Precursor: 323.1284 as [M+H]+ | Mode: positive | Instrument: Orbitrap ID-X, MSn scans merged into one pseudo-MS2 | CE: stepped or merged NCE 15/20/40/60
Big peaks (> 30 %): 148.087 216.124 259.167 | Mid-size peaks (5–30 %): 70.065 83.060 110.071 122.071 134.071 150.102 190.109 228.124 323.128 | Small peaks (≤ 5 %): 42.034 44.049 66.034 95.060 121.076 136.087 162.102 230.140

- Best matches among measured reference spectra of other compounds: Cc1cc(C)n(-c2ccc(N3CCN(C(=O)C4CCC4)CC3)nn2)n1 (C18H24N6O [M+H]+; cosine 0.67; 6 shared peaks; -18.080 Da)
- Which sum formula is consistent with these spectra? C13H18N6O2S
- Can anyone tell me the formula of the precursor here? C13H19N6O2S+
- Peak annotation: 150.102 C8H12N3+; 148.087 C8H10N3+; 110.071 C5H8N3+
- Structural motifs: sulfonamide, imidazole
- Structural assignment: c1(S(=O)(=O)N(C)C2CN(c3ccc(C)nn3)C2)nccn1C
